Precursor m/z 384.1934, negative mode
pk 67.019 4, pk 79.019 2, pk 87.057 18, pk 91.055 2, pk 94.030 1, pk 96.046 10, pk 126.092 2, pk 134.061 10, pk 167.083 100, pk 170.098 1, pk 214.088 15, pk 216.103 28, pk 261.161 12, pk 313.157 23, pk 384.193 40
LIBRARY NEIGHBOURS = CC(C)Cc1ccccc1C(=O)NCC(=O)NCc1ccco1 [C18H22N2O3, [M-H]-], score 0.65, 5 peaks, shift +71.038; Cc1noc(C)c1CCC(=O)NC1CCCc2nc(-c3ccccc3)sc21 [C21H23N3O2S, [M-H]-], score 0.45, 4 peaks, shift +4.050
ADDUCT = [M-H]-
CANDIDATE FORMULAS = C21H27N3O4 (+1.4 ppm), C16H33FNO6P (-5.9 ppm), C16H33F2N3OS2 (-6.8 ppm); 63 CHNOPSFCl formulas within 10 ppm
FORMULA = C21H27N3O4
FRAGMENTS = 261.161 C15H21N2O2-, 216.103 C13H14NO2-, 214.088 C13H12NO2-, 167.083 C8H11N2O2-, 134.061 C8H8NO-, 96.046 C5H6NO-, 87.057 C3H7N2O-, 67.019 C4H3O-
GROUPS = amide; benzene ring; furan
SMILES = Cc1ccccc1C(=O)NC(C(=O)N(C)CC(=O)NCc1ccco1)C(C)C
INSTRUMENT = Bruker timsTOF Pro 2
COLLISION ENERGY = 20/40/60 eV combined
CCS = 190.0
